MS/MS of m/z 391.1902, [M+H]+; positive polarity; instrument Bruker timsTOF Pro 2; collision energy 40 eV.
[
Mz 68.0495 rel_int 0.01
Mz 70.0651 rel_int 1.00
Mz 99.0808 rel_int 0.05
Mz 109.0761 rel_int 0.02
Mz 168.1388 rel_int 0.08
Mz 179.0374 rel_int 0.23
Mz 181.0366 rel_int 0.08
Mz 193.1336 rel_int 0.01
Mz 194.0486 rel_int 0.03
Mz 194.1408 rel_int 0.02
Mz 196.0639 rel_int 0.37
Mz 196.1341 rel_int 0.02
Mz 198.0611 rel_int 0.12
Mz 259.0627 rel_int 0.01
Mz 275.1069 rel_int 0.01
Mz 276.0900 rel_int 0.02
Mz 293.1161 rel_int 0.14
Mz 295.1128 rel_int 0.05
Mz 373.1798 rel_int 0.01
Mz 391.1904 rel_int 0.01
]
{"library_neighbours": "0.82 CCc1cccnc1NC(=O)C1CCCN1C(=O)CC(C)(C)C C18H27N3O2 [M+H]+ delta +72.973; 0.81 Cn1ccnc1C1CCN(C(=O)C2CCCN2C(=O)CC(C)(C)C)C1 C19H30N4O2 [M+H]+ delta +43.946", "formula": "C20H27ClN4O2", "fragments": "293.1161 C14H18ClN4O+, 196.0639 C9H11ClN3+, 194.0486 C9H9ClN3+, 179.0374 C9H8ClN2+, 168.1388 C10H18NO+, 99.0808 C6H11O+, 70.0651 C4H8N+", "name": "N-[(7-chloro-1-methyl-1H-1,3-benzodiazol-2-yl)methyl]-1-(3,3-dimethylbutanoyl)pyrrolidine-2-carboxamide", "smiles": "O=C(NCc1nc2cccc(Cl)c2n1C)C1CCCN1C(=O)CC(C)(C)C"}
